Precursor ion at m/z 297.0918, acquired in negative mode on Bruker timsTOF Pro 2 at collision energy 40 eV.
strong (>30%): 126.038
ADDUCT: [M-H]-
NEUTRAL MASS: 298.0987
CANDIDATE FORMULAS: C13H18N2O4S (+1.2 ppm), C11H23O5PS (-4.4 ppm), C9H20ClN4O3P (+9.8 ppm); 45 CHNOPSFCl formulas within 10 ppm
FORMULA: C13H18N2O4S
PRECURSOR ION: C13H17N2O4S-
FRAGMENTS: 126.038 C6H8NS-
NAME: 2-{4-[2-(propan-2-yl)-1,3-thiazole-5-carbonyl]morpholin-3-yl}acetic acid
SMILES: CC(C)c1ncc(C(=O)N2CCOCC2CC(=O)O)s1
